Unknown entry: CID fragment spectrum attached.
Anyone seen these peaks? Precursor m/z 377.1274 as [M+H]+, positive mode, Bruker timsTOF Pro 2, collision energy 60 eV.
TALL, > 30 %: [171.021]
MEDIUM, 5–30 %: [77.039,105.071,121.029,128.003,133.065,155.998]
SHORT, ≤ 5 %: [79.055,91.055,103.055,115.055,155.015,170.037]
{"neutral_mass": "376.1190", "precursor_ion": "C19H22ClN2O4+", "fragments": "171.021 C8H8ClO2+; 155.998 C7H5ClO2+; 105.071 C8H9+", "diagnostic_ions": "91.055 = benzyl/tropylium; 77.039 = phenyl", "formula": "C19H21ClN2O4", "rdbe": "10", "groups": "amide, alcohol, methoxy, secondary amine, benzene ring, aryl chloride", "smiles": "COc1cc(CNC2c3ccccc3CC2O)cc(Cl)c1OCC(N)=O"}
